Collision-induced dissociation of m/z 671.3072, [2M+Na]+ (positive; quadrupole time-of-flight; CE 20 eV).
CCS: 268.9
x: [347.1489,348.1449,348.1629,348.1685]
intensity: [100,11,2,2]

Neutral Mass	324.1586
Formula	C18H20N4O2
Fragments	347.1489 C18H20N4NaO2+
